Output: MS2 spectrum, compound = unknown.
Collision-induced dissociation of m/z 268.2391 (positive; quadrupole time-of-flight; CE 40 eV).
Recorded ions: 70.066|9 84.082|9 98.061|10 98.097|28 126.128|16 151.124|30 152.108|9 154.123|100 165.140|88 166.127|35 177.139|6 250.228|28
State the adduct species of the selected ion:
[M+H]+
Can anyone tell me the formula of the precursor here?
C15H30N3O+
Proposed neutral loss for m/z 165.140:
C5H13NO
Give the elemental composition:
C15H29N3O
Report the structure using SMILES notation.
CC(C)CN1CCC(C(=O)N2CCCCC2CN)C1
